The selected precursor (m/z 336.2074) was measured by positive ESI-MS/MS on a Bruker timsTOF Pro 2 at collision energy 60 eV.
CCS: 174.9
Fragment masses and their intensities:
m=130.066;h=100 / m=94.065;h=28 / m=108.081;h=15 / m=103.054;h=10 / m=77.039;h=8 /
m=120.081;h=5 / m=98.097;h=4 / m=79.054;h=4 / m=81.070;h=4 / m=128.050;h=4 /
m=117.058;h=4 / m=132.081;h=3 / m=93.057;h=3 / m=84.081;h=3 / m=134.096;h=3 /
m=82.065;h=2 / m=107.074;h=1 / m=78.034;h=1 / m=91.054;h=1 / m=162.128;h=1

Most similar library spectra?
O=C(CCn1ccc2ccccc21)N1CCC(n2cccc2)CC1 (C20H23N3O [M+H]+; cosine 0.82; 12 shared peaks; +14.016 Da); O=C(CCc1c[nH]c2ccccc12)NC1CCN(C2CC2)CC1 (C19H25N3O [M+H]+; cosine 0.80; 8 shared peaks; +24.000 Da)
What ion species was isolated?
[M+H]+
What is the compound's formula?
C21H25N3O
Which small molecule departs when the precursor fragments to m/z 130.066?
C12H18N2O
Molecule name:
2-(1H-indol-3-yl)-1-[2-(1-methyl-1H-pyrrol-2-yl)azepan-1-yl]ethan-1-one
2D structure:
Cn1cccc1C1CCCCCN1C(=O)Cc1c[nH]c2ccccc12
